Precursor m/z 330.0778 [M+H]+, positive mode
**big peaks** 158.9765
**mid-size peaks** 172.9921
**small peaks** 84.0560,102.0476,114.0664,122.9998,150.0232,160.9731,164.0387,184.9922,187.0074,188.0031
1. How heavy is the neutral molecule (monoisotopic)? 329.0698
2. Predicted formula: C14H17Cl2N3O2
3. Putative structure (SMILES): COCCC(NCc1noc(C)n1)c1ccc(Cl)c(Cl)c1
4. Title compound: [1-(3,4-dichlorophenyl)-3-methoxypropyl][(5-methyl-1,2,4-oxadiazol-3-yl)methyl]amine
5. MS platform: Bruker timsTOF Pro 2
6. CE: 40 eV
7. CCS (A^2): 175.0
